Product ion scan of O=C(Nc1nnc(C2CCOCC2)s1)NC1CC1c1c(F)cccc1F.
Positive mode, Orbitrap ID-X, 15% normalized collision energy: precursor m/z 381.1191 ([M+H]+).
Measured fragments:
data = [(381.1183,100,"C17H19F2N4O2S+"),(212.0488,17,"C8H10N3O2S+"),(186.0694,92,"C7H12N3OS+"),(170.0775,62,"C9H10F2N+")]
